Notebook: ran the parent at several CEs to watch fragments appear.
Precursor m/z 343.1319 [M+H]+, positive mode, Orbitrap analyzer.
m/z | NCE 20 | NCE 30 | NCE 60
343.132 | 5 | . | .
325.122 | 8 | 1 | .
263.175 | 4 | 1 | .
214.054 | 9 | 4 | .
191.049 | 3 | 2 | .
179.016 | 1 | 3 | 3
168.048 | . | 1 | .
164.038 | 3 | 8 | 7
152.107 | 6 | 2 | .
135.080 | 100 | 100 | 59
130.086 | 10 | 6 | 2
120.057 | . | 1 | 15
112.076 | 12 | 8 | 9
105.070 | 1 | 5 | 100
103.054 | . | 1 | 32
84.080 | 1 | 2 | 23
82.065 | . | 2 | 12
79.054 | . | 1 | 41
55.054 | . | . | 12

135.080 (C9H11O+) dominates at low energy and 105.070 (C8H9+) at high energy.
{"fragments": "135.080 C9H11O+; 120.057 C8H8O+; 112.076 C6H10NO+; 105.070 C8H9+; 103.054 C8H7+; 84.080 C5H10N+; 82.065 C5H8N+; 79.054 C6H7+", "formula": "C15H22N2O5S", "smiles": "COc1cccc(CCNS(=O)(=O)N2CCC(C(=O)O)CC2)c1"}
